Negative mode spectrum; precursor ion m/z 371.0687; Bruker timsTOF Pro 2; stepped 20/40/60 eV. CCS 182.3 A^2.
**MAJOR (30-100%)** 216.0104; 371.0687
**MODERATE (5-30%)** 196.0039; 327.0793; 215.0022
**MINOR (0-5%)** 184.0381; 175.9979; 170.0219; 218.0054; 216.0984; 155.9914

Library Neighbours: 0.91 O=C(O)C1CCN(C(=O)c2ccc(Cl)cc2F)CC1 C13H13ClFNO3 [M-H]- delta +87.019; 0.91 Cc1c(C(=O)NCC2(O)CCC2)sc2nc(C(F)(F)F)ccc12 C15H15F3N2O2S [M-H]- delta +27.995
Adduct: [M-H]-
Formula: C16H15F3N2O3S
Groups: carboxylic acid, amide, pyridine, piperidine, thiophene, trifluoromethyl
Smiles: Cc1c(C(=O)N2CCCC(C(=O)O)C2)sc2nc(C(F)(F)F)ccc12
